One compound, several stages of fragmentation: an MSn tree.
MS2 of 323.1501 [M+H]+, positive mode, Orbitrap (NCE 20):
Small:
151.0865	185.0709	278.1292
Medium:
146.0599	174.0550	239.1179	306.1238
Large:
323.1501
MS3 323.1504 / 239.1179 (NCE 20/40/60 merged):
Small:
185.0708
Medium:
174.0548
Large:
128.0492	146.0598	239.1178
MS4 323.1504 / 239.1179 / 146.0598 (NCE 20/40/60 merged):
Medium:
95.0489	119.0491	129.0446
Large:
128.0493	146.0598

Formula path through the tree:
C18H19N4O2+, minus C3H4N2O gives C15H15N2O+
Question: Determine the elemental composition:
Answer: C18H18N4O2
Question: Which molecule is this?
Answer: 3-[1-(ISOQUINOLINE-1-CARBONYL)PIPERIDIN-4-YL]-1,2-OXAZOL-5-AMINE
Question: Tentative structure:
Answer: Nc1cc(C2CCN(C(=O)c3nccc4ccccc34)CC2)no1
